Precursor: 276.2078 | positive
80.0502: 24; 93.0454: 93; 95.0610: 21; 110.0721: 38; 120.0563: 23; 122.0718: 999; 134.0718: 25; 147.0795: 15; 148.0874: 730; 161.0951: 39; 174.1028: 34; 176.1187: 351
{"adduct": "[M+H]+", "formula": "C16H25N3O", "fragments": "176.1187 C10H14N3+, 174.1028 C10H12N3+, 148.0874 C8H10N3+, 122.0718 C6H8N3+, 110.0721 C5H8N3+, 93.0454 C5H5N2+", "rdbe": "6", "smiles": "Cc1ccnc(N2CCC(OCC3CCCC3)CC2)n1", "instrument": "Bruker timsTOF Pro 2", "collision_energy": "40 eV", "ccs": "174.0"}
